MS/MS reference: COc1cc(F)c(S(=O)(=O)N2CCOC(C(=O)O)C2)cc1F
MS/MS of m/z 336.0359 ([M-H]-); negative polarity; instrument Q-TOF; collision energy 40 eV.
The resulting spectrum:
Dominant: 218.0093 [C8H6F2NO2S-],175.9751 [C6H2F2O2S-] | Intermediate: 222.0044,143.0189,292.0467 [C11H12F2NO4S-],112.0130 [C6H2F2-],234.0046,191.9693 [C6H2F2O3S-],128.0075 [C6H2F2O-],143.0315 [C7H5F2O-],212.9898,142.0239 [C7H4F2O-]
